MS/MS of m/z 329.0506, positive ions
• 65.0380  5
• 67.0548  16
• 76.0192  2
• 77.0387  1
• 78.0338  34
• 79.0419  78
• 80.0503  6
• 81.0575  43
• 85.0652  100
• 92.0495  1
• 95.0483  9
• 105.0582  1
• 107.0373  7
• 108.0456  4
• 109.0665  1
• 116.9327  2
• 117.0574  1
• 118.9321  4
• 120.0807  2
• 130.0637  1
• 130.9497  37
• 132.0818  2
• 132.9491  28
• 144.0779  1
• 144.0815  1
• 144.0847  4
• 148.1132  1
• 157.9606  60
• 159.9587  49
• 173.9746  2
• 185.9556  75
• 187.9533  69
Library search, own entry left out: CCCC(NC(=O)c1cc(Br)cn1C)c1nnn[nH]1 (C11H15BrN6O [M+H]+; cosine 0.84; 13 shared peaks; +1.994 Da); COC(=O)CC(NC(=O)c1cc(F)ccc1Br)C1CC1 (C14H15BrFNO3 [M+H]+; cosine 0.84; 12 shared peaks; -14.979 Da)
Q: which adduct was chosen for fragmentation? [M+H]+
What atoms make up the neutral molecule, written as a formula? C13H17BrN2O3
Annotated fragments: 185.9556 C6H5BrNO+, 85.0652 C5H9O+, 79.0419 C5H5N+
Functional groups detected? ester, amide, methoxy, aryl bromide
2D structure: Cn1cc(Br)cc1C(=O)NC(CC(=O)OC)C1CC1
Which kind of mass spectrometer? Bruker timsTOF Pro 2
Which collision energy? 60 eV
CCS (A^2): 167.4
